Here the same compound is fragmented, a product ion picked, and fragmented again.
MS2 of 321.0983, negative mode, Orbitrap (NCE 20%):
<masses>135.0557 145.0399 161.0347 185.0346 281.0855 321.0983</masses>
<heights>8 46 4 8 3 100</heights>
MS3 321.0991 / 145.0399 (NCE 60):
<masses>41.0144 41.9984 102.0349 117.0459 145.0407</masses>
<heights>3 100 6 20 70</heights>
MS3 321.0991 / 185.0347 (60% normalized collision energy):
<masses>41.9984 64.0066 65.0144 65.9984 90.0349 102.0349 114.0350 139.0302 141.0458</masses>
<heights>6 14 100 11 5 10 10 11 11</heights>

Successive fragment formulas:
C17H13N4O3-, minus C9H8N2O2 gives C8H5N2O-
C17H13N4O3-, minus C7H8N2O gives C10H5N2O2-
Ionized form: [M-H]-
Determine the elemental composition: C17H14N4O3
What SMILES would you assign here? O=C(Cn1cnc2ccccc2c1=O)NNC(=O)c1ccccc1
